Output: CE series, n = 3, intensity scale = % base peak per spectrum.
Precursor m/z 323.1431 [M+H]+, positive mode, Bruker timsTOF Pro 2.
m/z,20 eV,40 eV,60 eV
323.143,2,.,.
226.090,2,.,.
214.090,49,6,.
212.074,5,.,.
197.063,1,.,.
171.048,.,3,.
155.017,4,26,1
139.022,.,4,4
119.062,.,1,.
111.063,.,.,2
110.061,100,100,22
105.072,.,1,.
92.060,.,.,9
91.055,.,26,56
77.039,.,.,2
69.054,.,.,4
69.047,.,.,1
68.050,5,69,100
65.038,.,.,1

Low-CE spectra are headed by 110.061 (C6H8NO+); high-CE spectra are headed by 68.050 (C4H6N+).
Which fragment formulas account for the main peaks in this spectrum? 214.090 C10H16NO2S+, 155.017 C7H7O2S+, 110.061 C6H8NO+, 91.055 C7H7+, 68.050 C4H6N+. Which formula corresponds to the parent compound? C16H22N2O3S. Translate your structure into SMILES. Cc1ccc(S(=O)(=O)CC(C)NCc2c(C)noc2C)cc1.
